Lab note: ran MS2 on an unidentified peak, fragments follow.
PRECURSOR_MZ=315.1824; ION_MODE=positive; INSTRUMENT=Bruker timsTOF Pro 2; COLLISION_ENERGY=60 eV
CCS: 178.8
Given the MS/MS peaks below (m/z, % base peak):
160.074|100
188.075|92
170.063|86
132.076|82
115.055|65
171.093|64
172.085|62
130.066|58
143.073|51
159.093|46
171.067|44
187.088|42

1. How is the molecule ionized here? [M+H]+
2. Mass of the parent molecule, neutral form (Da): 314.1743
3. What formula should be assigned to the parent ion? C17H23N4O2+
4. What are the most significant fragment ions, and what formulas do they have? 171.067 C9H7N4+, 170.063 C11H8NO+, 143.073 C10H9N+, 130.066 C9H8N+, 115.055 C9H7+
5. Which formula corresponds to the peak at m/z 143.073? C10H9N+
6. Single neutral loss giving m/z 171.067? C8H16O2
7. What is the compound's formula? C17H22N4O2
8. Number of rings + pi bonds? 9
9. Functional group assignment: amide, methoxy, benzene ring
10. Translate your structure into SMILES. COc1ccc2c(c1NC(=O)c1cn(C(C)(C)C)nn1)CCC2
